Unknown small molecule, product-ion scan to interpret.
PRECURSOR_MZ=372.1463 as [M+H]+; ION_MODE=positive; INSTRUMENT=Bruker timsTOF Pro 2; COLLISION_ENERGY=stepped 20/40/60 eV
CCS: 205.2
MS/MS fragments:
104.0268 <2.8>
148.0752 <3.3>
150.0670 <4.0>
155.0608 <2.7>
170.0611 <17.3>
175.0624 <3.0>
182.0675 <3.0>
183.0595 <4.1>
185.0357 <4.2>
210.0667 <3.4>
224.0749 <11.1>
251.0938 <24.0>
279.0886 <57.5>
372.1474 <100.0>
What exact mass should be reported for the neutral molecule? 371.1382. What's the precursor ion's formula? C21H18N5O2+. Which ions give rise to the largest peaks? 279.0886 C15H11N4O2+, 251.0938 C14H11N4O+. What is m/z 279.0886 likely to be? C15H11N4O2+. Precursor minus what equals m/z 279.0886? C6H7N. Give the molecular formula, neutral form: C21H17N5O2. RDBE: 16. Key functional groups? amide; benzene ring; pyridine. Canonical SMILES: Cc1nc2ccc(NC(=O)c3cccc(C(=O)Nc4ccccc4)c3)cn2n1.
